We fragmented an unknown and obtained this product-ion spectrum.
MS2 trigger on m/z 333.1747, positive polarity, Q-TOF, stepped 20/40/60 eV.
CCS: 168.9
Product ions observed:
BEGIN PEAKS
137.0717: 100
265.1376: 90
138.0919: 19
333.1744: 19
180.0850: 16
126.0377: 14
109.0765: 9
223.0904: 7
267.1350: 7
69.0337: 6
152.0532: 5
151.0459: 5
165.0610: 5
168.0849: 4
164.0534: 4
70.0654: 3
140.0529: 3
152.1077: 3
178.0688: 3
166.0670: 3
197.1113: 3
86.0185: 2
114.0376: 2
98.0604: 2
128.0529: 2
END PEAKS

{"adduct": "[M+H]+", "formula": "C17H24N4OS", "groups": "amide, piperidine, pyrazole, thiazole", "smiles": "Cc1nc(C2CCCN(C(=O)CCCn3cccn3)C2)sc1C", "name": "1-[3-(4,5-dimethyl-1,3-thiazol-2-yl)piperidin-1-yl]-4-(1H-pyrazol-1-yl)butan-1-one"}
